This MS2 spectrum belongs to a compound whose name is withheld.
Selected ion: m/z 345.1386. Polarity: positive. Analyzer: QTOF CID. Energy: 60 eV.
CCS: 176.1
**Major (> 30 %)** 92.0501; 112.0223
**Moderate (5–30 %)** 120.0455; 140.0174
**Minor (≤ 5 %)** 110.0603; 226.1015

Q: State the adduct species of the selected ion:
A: [M+H]+
Q: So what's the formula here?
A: C17H20N4O2S
Q: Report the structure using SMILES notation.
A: CCc1ncc(C(=O)N2CCN(C(=O)Cc3ccccn3)CC2)s1
